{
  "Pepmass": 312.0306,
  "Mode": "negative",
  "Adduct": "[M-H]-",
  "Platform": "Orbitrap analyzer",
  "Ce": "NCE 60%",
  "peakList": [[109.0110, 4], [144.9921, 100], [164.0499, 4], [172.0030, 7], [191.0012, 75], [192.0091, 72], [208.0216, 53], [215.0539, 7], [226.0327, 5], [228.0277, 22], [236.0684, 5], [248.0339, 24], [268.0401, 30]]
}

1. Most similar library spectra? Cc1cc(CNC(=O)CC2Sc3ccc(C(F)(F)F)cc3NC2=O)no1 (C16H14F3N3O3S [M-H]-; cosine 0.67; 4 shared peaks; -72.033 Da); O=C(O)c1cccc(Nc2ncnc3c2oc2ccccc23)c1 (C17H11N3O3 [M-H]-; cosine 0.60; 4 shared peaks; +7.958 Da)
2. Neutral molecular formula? C14H10F3NO2S
3. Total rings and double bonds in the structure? 9
4. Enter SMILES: Nc1cc(C(F)(F)F)ccc1Sc1ccccc1C(=O)O
